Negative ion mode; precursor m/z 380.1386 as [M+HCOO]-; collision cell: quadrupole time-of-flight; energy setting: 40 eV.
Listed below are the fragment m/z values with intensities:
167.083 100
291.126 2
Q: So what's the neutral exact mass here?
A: 335.1401
Q: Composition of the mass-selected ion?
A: C18H23ClN3O4-
Q: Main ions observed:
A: 167.083 C8H11N2O2-
Q: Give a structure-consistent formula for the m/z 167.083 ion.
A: C8H11N2O2-
Q: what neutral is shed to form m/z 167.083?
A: C10H12ClNO2
Q: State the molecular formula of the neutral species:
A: C17H22ClN3O2
Q: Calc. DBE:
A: 8
Q: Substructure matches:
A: amide, urea, benzene ring, aryl chloride
Q: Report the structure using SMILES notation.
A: NC(=O)NC1(C(=O)N2CCc3c(Cl)cccc3C2)CCCCC1
